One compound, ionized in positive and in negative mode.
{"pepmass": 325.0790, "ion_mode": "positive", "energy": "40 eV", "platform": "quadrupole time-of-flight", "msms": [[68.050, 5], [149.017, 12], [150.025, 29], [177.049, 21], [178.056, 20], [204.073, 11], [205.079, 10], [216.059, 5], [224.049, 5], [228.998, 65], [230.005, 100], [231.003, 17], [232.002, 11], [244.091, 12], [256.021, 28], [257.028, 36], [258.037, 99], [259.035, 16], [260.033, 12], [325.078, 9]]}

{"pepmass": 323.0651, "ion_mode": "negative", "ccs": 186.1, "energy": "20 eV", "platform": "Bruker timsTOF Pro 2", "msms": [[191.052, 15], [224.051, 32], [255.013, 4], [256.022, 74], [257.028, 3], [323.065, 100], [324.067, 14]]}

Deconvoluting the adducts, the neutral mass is 324.0717 from 325.0790 as [M+H]+, 324.0724 from 323.0651 as [M-H]-.
Formula: C13H16N4O2S2
Key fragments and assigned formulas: from the [M-H]- precursor, 256.022 C9H10N3O2S2-; 255.013 C9H9N3O2S2-; 224.051 C9H10N3O2S-
Putative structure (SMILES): CCn1c(SCCCC#N)nc2cc(S(N)(=O)=O)ccc21
